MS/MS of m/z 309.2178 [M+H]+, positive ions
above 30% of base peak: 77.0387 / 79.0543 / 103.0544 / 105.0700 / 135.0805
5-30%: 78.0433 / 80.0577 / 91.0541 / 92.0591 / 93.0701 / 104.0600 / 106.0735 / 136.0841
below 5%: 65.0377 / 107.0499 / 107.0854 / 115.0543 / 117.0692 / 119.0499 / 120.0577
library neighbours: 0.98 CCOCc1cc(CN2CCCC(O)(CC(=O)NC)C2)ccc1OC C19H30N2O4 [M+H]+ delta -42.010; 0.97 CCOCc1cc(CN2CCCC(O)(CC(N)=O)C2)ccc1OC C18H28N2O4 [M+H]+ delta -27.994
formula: C17H28N2O3
precursor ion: C17H29N2O3+
fragments: 135.0805 C9H11O+, 105.0700 C8H9+, 103.0544 C8H7+, 79.0543 C6H7+, 77.0387 C6H5+
smiles: CCOCc1cc(CN(C)CC2CC(O)CN2)ccc1OC
name: (3R,5S)-5-[({[3-(ethoxymethyl)-4-methoxyphenyl]methyl}(methyl)amino)methyl]pyrrolidin-3-ol
instrument: Bruker timsTOF Pro 2
collision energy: 60 eV
ccs: 175.3
